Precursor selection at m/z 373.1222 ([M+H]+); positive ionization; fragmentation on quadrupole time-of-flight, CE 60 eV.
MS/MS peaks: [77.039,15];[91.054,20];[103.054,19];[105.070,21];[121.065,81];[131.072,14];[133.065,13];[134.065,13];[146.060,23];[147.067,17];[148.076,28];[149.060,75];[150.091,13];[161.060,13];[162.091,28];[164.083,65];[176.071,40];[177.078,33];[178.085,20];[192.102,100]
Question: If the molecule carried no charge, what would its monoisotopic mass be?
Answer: 372.1144
Question: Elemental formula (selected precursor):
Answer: C19H21N2O4S+
Question: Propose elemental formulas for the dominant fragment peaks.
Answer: 192.102 C11H14NO2+, 177.078 C10H11NO2+, 176.071 C10H10NO2+, 164.083 C10H12O2+, 162.091 C10H12NO+, 149.060 C9H9O2+, 148.076 C9H10NO+, 121.065 C8H9O+
Question: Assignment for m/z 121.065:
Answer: C8H9O+
Question: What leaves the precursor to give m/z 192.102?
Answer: C8H7NO2S
Question: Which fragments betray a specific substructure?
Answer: 121.065 = methoxybenzyl, 91.054 = benzyl/tropylium
Question: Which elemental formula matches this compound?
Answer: C19H20N2O4S
Question: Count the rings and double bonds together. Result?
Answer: 11
Question: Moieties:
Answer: methoxy; nitrile; sulfonamide; benzene ring
Question: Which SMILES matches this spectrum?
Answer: COc1cc2c(cc1OC)CN(S(=O)(=O)c1cc(C#N)ccc1C)CC2
